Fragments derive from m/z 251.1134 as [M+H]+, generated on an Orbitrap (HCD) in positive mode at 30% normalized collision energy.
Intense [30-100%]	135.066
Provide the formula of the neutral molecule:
C11H14N4O3
Fragment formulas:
135.066 C6H7N4+
Count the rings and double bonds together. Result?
7
Which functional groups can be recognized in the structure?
alcohol, pyrimidine
Structure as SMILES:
Nc1ncnc2c1ccn2C1CC(O)C(CO)O1
Name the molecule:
2'-Deoxytubercidin
